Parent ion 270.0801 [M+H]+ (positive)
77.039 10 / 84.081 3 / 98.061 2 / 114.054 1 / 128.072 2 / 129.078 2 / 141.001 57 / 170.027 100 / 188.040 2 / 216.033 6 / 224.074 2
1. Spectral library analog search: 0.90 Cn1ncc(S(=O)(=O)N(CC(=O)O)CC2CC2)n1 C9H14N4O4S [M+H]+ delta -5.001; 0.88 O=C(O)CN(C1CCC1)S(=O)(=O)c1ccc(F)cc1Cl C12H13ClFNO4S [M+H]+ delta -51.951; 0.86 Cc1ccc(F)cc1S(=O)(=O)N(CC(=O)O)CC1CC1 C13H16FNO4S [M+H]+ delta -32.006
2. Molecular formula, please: C12H15NO4S
3. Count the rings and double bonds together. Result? 6
4. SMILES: O=C(O)CN(CC1CC1)S(=O)(=O)c1ccccc1
5. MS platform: Bruker timsTOF Pro 2
6. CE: 20 eV
7. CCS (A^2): 154.9
